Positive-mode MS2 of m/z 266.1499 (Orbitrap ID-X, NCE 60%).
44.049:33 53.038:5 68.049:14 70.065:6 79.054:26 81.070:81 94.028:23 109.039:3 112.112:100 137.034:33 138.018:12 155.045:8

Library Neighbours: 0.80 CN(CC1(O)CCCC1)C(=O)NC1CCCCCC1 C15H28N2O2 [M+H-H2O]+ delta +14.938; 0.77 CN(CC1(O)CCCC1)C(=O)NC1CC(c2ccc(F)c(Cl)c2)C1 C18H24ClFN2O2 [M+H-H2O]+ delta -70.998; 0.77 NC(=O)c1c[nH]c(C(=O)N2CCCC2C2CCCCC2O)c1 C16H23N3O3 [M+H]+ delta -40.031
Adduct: [M+H]+
Neutral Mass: 265.1426
Candidate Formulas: C13H19N3O3 (-0.1 ppm), C11H21F2N3S (+0.7 ppm), C8H20ClN7O (+3.2 ppm), C7H20N7O2P (+3.8 ppm), C10H20FN3O4 (-4.4 ppm)
Formula: C13H19N3O3
Name: N2-[(1-hydroxycyclopentyl)methyl]-N2-methyl-1H-pyrrole-2,4-dicarboxamide
Smiles: CN(CC1(O)CCCC1)C(=O)c1cc(C(N)=O)c[nH]1
